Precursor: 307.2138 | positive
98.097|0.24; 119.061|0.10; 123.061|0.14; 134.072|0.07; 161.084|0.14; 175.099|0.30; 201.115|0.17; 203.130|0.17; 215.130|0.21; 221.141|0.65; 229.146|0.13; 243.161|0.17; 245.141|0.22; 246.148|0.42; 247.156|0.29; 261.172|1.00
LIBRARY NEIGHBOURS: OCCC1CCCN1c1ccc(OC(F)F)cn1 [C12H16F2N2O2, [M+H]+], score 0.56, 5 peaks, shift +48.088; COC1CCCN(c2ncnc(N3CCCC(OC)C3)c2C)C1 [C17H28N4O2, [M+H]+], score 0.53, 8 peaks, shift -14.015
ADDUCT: [M+H]+
NEUTRAL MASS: 306.2056
CANDIDATE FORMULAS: C13H27FN4O3 (-0.6 ppm), C15H31ClN2O2 (-2.9 ppm), C16H26N4O2 (+3.1 ppm), C16H34OS2 (+4.6 ppm), C15H30O6 (+7.5 ppm); 11 CHNOPSFCl formulas within 10 ppm
FORMULA: C16H26N4O2
FRAGMENTS: 261.172 C14H21N4O+, 221.141 C11H17N4O+, 175.099 C9H11N4+
RDBE: 6
SMILES: OC1CN(c2cc(N3CCC(C)C(O)C3)ncn2)CCC1C
NAME: 1-[6-(3-hydroxy-4-methylpiperidin-1-yl)pyrimidin-4-yl]-4-methylpiperidin-3-ol
INSTRUMENT: Bruker timsTOF Pro 2
COLLISION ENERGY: 60 eV
CCS: 176.9
